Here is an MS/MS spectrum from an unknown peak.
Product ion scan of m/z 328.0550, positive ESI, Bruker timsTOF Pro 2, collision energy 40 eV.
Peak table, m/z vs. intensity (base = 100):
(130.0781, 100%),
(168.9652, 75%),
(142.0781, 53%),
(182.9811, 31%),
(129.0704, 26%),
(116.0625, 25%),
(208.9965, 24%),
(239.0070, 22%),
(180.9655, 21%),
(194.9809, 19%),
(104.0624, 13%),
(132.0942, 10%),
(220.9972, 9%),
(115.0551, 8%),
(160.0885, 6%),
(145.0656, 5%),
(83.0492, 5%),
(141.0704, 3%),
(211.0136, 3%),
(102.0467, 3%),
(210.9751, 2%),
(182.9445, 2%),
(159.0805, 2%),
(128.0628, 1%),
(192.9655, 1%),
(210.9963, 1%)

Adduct [M+H]+ -> M = 328.0550 - 1.0073 = 327.0477 Da
Elemental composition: C14H18BrNO3, +2.2 ppm, RDBE 6.
Top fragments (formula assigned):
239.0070 C11H12BrO+, loss of C3H7NO2
208.9965 C10H10Br+, loss of C4H9NO3
182.9811 C8H8Br+, loss of C6H11NO3
168.9652 C7H6Br+, loss of C7H13NO3
142.0781 C11H10+, loss of C3H9BrNO3
130.0781 C10H10+, loss of C4H9BrNO3
129.0704 C10H9+, loss of C4H10BrNO3
Matched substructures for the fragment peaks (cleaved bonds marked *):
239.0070 *C1(c2cccc(Br)c2)CCOCC1
Formula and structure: C14H18BrNO3; O=C(NCCO)C1(c2cccc(Br)c2)CCOCC1
